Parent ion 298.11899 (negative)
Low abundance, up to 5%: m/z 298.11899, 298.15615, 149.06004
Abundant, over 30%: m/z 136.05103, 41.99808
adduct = [M-H]-
neutral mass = 299.1270
candidate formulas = C12H21F3NO2P (+0.2 ppm), C11H18ClN7O (+0.4 ppm), C16H17N3O3 (-2.4 ppm), C9H14FN9O2 (+2.7 ppm), C16H20ClF2N (+3.5 ppm); 15 CHNOPSFCl formulas within 5 ppm
formula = C16H17N3O3
fragments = 136.05103 C6H6N3O-; 41.99808 CNO-
diagnostic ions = 41.99808 = cyanate
rdbe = 10
smiles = Cc1cc(C(=O)NCC(Cc2ccccc2)C(=O)O)ncn1
instrument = Orbitrap ID-X
collision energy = NCE 30%
